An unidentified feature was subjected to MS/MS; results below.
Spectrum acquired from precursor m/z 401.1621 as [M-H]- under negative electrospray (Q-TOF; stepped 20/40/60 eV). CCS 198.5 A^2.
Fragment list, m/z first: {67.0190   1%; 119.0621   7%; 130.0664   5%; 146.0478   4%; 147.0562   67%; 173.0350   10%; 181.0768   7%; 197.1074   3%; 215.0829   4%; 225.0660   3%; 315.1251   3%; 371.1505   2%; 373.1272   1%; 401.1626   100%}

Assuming [M-H]-, what neutral mass results? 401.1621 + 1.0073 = 402.1694 Da.
Within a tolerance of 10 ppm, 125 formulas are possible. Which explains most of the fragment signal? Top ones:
C23H22N4O3 +0.5 ppm, 100%
C16H22N10OS -1.2 ppm, 100%
C13H20F2N10O3 +1.5 ppm, 100%
C18H23ClN8O +2.6 ppm, 100%
C17H23N8O2P +3.0 ppm, 100%
Coverage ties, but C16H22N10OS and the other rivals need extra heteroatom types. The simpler C23H22N4O3 is right (+0.5 ppm; RDBE 15).
Product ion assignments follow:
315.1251 C19H15N4O-, loss of C4H6O2
215.0829 C12H11N2O2-, loss of C11H10N2O
181.0768 C12H9N2-, loss of C11H12N2O3
173.0350 C9H5N2O2-, loss of C14H16N2O
147.0562 C8H7N2O-, loss of C15H14N2O2
146.0478 C8H6N2O-, loss of C15H15N2O2
130.0664 C9H8N-, loss of C14H13N3O3
119.0621 C7H7N2-, loss of C16H14N2O3
Verdict: Cc1ccccc1-n1nccc1C1OCCC1C(=O)Nc1ccc2c(c1)CC(=O)N2 (formula C23H22N4O3).
